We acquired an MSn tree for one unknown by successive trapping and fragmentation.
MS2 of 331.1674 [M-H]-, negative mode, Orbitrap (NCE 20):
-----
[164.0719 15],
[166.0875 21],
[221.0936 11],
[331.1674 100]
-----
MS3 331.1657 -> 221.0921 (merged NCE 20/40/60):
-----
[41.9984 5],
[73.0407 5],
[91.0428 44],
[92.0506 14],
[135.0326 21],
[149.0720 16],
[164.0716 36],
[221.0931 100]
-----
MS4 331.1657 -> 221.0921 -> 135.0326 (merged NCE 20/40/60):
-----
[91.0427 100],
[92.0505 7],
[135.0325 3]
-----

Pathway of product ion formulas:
C18H23N2O4- -(C7H10O)-> C11H13N2O3- -(C4H8NO)-> C7H5NO2-
Determine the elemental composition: C18H24N2O4. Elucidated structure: CCOC(=O)c1cccc(NC(=O)CNC(=O)C2CCCCC2)c1.
